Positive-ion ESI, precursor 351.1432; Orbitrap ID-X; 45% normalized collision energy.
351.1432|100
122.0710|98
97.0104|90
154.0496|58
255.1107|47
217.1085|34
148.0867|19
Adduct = [M+Na]+
Formula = C17H20N4O3
Fragments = 255.1107 C13H16N2NaO2+; 148.0867 C8H10N3+
Smiles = Cn1cccc(C(=O)N2CCC(COc3ncccn3)CC2)c1=O
